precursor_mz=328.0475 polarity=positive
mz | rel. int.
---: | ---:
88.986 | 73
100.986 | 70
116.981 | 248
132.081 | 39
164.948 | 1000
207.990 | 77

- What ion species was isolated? [M+H]+
- State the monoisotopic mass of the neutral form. 327.0399
- Formulas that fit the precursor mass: C14H14FNO3S2 (+0.9 ppm), C16H13Cl2F2N (+2.8 ppm), C14H9ClF3N3O (+4.9 ppm); 80 CHNOPSFCl formulas within 10 ppm
- Write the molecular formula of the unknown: C14H14FNO3S2
- Which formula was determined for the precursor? C14H15FNO3S2+
- Note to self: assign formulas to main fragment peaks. 207.990 C6H7FNO2S2+; 164.948 C4H2FO2S2+; 132.081 C9H10N+; 100.986 C4H2FS+
- Identify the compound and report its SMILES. O=S(=O)(c1sccc1F)N1CCOCC1c1ccccc1
- Instrument: Bruker timsTOF Pro 2
- CE: 40 eV
- CCS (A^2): 158.4
